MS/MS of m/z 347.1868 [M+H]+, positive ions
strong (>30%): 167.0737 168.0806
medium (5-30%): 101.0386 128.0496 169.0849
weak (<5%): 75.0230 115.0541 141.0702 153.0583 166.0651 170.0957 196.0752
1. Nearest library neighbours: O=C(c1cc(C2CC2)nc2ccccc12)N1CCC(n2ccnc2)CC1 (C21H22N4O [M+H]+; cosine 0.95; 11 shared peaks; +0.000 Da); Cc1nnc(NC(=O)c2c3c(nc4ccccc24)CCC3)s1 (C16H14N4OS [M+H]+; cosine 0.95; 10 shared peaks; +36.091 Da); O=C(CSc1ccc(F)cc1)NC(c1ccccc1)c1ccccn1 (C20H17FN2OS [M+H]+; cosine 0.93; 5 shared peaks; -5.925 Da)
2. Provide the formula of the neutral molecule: C21H22N4O
3. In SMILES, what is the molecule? O=C(c1cc(C2CC2)nc2ccccc12)N1CCCC(n2ccnc2)C1
4. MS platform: Bruker timsTOF Pro 2
5. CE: 60 eV
6. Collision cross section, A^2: 190.1
